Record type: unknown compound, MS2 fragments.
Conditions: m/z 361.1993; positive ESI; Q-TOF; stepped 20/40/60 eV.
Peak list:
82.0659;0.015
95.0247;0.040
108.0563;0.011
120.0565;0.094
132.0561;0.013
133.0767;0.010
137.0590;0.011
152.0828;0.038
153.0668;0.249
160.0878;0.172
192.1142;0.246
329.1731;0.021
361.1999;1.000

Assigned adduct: [M+H]+. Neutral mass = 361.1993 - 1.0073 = 360.1920 Da.
Q: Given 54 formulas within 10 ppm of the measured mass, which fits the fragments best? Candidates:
C14H25FN6O4 -0.3 ppm, 99%
C15H29N4O4P -1.7 ppm, 99%
C17H24N6O3 +2.9 ppm, 100%
C11H25N10O2P +5.7 ppm, 100%
Tied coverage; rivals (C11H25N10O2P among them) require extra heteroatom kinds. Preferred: C17H24N6O3, +2.9 ppm, RDBE 9.
Working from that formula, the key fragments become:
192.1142 C10H14N3O+, loss of C7H11N3O2
160.0878 C9H10N3+, loss of C8H15N3O3
153.0668 C7H9N2O2+, loss of C10H16N4O
120.0565 C6H6N3+, loss of C11H19N3O3
95.0247 C4H3N2O+, loss of C13H22N4O2
The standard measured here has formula C17H24N6O3 and structure COCCn1ccc(C(=O)NCC2CC(OC)CN2c2ccncn2)n1.
Note: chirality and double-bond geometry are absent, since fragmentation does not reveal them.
